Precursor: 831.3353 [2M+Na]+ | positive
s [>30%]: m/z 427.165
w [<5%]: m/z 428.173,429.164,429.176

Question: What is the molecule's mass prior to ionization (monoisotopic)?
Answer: 404.1736
Question: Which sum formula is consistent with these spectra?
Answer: C24H24N2O4
Question: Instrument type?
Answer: Bruker timsTOF Pro 2
Question: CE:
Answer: 40 eV
Question: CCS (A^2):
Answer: 285.7
